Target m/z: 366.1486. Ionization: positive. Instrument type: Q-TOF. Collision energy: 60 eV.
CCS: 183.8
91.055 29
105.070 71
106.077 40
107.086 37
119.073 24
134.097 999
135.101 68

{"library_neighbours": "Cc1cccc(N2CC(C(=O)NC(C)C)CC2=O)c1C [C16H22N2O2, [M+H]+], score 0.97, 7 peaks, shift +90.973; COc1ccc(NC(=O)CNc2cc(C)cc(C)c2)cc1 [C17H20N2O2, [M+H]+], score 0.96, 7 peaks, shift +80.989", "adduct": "[M+H]+", "candidate_formulas": "C17H23N3O4S (+1.1 ppm), C12H18F3N7O3 (-2.7 ppm), C12H24ClN7O2S (+3.4 ppm), C16H26Cl2FN3O (-6.5 ppm), C19H21F2NO4 (-7.0 ppm); 81 CHNOPSFCl formulas within 10 ppm", "formula": "C17H23N3O4S", "fragments": "134.097 C9H12N+; 107.086 C8H11+; 106.077 C8H10+; 105.070 C8H9+", "groups": "carboxylic acid, aniline nitrogen, sulfonamide, benzene ring, imidazole", "smiles": "CCn1cc(S(=O)(=O)N(CCC(=O)O)c2cc(C)cc(C)c2)nc1C"}
